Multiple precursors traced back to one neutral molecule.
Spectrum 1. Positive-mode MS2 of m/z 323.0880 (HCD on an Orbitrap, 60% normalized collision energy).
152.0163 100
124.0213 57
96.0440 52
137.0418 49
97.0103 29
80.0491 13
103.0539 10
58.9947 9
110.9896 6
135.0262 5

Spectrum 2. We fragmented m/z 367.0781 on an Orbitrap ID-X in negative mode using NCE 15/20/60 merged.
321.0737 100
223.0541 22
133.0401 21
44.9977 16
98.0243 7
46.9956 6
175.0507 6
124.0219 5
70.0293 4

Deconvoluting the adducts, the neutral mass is 322.0807 from 323.0880 as [M+H]+, 322.0799 from 367.0781 as [M+HCOO]-.
FORMULA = C15H18N2O2S2
FRAGMENTS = from the [M+HCOO]- precursor, 321.0737 C15H17N2O2S2-, 223.0541 C10H11N2O2S-, 133.0401 C7H5N2O-, 98.0243 C4H4NO2-, 46.9956 CH3S-
SMILES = CSc1ncccc1C(=O)NCC(C)(O)Cc1ccsc1
